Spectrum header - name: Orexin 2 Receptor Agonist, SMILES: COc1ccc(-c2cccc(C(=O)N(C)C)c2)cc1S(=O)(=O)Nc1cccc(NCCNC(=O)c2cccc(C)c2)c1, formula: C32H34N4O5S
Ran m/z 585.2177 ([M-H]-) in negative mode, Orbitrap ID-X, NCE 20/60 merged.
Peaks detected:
#mz | intensity
107.0611 | 0.08
134.0608 | 0.05
160.0763 | 0.05
224.1074 | 0.05
239.0944 | 0.03
240.1022 | 0.04
255.0889 | 0.04
268.1444 | 0.04
327.1362 | 0.03
328.1442 | 0.02
329.1284 | 0.02
343.1318 | 0.04
344.1385 | 0.03
358.1549 | 0.16
422.1164 | 0.07
436.1333 | 0.03
585.2162 | 1.00
